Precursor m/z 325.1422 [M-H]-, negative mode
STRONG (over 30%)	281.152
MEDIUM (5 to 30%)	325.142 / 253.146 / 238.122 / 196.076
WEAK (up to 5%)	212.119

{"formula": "C16H18N6O2", "neutral_losses": "CO2 (carbon dioxide) to 281.152", "name": "1-(butan-2-yl)-6-[2-(1-methyl-1H-1,2,3-triazol-4-yl)ethenyl]-1H-pyrazolo[3,4-b]pyridine-4-carboxylic acid", "smiles": "CCC(C)n1ncc2c(C(=O)O)cc(C=Cc3cn(C)nn3)nc21", "instrument": "Bruker timsTOF Pro 2", "collision_energy": "20 eV", "ccs": "268.3"}
